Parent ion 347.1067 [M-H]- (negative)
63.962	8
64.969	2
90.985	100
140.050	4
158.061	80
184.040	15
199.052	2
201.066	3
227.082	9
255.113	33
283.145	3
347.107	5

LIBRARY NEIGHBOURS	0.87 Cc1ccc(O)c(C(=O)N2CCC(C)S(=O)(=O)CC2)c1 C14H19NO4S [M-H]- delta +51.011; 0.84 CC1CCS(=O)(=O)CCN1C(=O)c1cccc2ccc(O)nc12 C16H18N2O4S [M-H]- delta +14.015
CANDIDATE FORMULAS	C20H17ClN4 (-0.6 ppm), C17H20N2O4S (-1.2 ppm), C15H14F2N6O2 (-1.9 ppm), C17H23ClF2OS (+3.9 ppm), C17H17FN2O5 (+5.2 ppm); 93 CHNOPSFCl formulas within 10 ppm
FORMULA	C17H20N2O4S
FRAGMENTS	255.113 C15H15N2O2-, 158.061 C10H8NO-, 90.985 C2H3O2S-
SMILES	Cc1c(C(=O)N2CCC(C)S(=O)(=O)CC2)c(O)nc2ccccc12
INSTRUMENT	Bruker timsTOF Pro 2
COLLISION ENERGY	40 eV
CCS	190.7
